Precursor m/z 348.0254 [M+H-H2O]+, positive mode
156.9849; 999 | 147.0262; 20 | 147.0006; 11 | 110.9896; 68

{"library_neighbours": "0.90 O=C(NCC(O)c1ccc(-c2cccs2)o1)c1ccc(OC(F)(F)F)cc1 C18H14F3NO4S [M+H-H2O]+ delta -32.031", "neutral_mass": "365.0289", "formula": "C17H13ClFNO3S", "smiles": "O=C(NCC(O)c1ccc(-c2ccsc2)o1)c1c(F)cccc1Cl", "instrument": "Orbitrap ID-X", "collision_energy": "60% (normalized)"}
